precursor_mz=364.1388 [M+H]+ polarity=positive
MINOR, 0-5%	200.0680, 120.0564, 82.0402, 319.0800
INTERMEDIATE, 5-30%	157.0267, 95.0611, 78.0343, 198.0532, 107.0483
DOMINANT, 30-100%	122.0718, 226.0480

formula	C17H16F3N5O
precursor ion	C17H17F3N5O+
fragments	226.0480 C11H7F3NO+; 200.0680 C10H9F3N+; 198.0532 C10H7F3N+; 122.0718 C6H8N3+; 78.0343 C5H4N+
smiles	C1CCC1(NC(=O)c1cc2cc(C(F)(F)F)ccc2n1C)c1nnc[nH]1
instrument	Bruker timsTOF Pro 2
collision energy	40 eV
ccs	189.2
